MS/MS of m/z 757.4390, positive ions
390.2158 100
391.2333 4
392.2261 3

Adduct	[2M+Na]+
Formula	C22H29N3O2
Precursor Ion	C44H58N6NaO4+
Smiles	CCCN(CC)c1ccc(C(=O)N2CCc3cccc(OC)c3CC2)cn1
Instrument	Bruker timsTOF Pro 2
Collision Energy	40 eV
Ccs	277.2
